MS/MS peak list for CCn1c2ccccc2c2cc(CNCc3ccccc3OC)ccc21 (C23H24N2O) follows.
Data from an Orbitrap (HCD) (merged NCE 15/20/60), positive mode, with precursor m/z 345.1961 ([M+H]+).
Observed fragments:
**++ [5-30%]** 180.0809 193.0887
**+++ [above 30% of base peak]** 208.1122
